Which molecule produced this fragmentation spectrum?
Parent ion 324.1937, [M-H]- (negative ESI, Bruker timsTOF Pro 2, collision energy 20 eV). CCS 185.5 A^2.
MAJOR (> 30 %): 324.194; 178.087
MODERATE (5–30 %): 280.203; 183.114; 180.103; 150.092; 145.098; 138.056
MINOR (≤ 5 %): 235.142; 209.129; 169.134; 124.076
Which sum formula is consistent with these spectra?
C16H27N3O4
Key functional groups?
carboxylic acid; amide; lactam; tertiary amine
SMILES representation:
CN(C)CCN(CC(=O)O)C(=O)C1CC(=O)N(C2CCCC2)C1
